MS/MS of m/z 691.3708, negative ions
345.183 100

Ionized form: [2M-H]-. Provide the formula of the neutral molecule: C19H26N2O4. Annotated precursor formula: C38H51N4O8-. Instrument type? Bruker timsTOF Pro 2. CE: 40 eV. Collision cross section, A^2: 261.3.
